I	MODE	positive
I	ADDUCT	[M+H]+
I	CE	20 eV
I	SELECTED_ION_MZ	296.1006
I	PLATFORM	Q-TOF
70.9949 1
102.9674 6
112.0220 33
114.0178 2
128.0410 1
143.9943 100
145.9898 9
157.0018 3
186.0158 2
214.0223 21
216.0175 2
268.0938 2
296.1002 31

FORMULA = C12H17N5S2
SMILES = n1nc(SCc2csc(C)n2)n(C2CCCCC2)n1
